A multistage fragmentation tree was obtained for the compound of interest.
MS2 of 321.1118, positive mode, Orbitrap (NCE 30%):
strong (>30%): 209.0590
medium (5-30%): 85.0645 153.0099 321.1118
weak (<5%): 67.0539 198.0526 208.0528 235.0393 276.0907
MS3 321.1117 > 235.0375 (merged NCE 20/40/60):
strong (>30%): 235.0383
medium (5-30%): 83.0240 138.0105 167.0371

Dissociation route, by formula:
C15H18ClN4O2+ -(C5H10O)-> C10H8ClN4O+
Question: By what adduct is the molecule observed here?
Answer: [M+H]+
Question: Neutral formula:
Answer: C15H17ClN4O2
Question: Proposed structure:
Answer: Cn1nc(-c2ccccc2Cl)nc1NC(=O)C1CCOCC1
